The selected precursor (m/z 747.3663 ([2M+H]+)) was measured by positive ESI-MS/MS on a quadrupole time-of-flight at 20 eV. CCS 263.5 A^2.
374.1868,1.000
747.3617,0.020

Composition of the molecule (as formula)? C23H23N3O2.
